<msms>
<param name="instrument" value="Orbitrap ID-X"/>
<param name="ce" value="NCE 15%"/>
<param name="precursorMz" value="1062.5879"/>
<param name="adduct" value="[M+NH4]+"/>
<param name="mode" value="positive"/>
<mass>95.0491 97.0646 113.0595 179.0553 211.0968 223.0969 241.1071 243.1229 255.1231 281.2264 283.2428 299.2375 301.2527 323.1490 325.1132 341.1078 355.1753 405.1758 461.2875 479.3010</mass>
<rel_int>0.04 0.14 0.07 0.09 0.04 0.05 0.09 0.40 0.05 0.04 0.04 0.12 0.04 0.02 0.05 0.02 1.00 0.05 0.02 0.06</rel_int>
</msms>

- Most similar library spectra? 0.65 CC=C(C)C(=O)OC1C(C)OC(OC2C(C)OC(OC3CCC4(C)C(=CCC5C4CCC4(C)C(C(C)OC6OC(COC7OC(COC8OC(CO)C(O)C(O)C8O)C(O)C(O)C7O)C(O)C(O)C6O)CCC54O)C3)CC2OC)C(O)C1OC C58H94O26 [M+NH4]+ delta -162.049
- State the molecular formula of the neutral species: C52H84O21
- Chemical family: Lipids and lipid-like molecules > Steroids and steroid derivatives > Steroidal glycosides
- What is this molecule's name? Hoodigoside O
- Annotation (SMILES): O1C(COC2OC(CO)C(O)C(O)C2O)C(O)C(O)C(O)C1OC(C)C1CCC2(O)C3CC=C4CC(OC5CC(OC)C(OC6OC(C)C(OC(=O)C(C)=CC)C(OC)C6O)C(C)O5)CCC4(C)C3CCC12C
